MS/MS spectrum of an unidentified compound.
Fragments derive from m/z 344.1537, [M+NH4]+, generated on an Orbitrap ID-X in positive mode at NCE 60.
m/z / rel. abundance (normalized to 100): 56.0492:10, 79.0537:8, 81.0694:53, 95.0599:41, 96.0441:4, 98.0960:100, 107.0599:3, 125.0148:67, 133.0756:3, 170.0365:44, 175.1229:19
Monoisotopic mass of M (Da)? 326.1201. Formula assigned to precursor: C17H22N5OS+. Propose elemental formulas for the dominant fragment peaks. 175.1229 C11H15N2+; 98.0960 C6H12N+; 81.0694 C6H9+. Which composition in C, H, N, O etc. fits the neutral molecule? C17H18N4OS. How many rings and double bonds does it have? 11. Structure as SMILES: N#Cc1cccnc1N1CCC(CNC(=O)c2cccs2)CC1.
